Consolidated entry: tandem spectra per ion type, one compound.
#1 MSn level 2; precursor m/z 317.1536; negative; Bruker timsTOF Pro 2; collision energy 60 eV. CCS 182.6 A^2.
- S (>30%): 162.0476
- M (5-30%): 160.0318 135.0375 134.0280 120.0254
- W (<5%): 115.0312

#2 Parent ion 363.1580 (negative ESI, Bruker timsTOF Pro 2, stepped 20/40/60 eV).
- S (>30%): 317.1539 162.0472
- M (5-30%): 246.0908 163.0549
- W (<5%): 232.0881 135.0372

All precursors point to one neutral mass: 318.1609 from 317.1536 as [M-H]-, 318.1598 from 363.1580 as [M+HCOO]-.
Formula	C15H19FN6O
Fragments	from the [M+HCOO]- precursor, 317.1539 C15H18FN6O-
Smiles	CC(C)n1nnnc1-c1ccc(NCC(=O)NC2CC2)cc1F
